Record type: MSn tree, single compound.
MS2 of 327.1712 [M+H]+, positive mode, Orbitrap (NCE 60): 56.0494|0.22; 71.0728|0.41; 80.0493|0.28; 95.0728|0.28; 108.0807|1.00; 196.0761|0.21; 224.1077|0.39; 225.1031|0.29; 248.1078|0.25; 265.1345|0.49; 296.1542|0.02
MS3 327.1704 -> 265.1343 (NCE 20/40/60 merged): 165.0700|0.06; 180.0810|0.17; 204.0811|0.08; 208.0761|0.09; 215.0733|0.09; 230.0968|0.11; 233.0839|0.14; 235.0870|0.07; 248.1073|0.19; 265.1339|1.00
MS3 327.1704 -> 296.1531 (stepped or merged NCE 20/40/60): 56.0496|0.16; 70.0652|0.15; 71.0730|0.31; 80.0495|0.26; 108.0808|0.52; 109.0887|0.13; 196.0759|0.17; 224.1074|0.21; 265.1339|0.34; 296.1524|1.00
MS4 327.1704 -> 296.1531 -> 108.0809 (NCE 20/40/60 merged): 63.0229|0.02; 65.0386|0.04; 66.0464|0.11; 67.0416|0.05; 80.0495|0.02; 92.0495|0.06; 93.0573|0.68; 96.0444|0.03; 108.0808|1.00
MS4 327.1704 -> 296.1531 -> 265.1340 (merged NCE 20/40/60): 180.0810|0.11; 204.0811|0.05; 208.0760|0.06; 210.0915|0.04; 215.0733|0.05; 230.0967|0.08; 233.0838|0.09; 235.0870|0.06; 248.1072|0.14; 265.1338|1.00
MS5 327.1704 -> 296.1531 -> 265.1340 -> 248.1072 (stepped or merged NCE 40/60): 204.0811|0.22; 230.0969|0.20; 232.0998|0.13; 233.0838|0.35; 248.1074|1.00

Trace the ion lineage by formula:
C19H23N2O3+ -(C2H6O2)-> C17H17N2O+
C19H23N2O3+ -(CH3O)-> C18H20N2O2+ -(C11H10NO2)-> C7H10N+
C19H23N2O3+ -(CH3O)-> C18H20N2O2+ -(CH3O)-> C17H17N2O+ -(H3N)-> C17H14NO+
Formula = C19H22N2O3
Smiles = CCC1=NC2CC3(C(=O)N(OC)c4ccccc43)C3CC1C2CO3
Name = Humantenmine
